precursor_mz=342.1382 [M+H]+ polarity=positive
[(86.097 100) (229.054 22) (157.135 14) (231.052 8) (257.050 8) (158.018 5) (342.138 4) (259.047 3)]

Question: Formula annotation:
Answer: C16H21ClFN3O2
Question: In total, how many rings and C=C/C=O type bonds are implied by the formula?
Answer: 7
Question: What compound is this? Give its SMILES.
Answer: CC(NC(=O)CNc1ccc(Cl)c(F)c1)C(=O)N1CCCCC1
Question: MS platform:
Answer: Bruker timsTOF Pro 2
Question: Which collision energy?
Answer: 20 eV
Question: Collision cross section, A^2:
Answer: 180.7
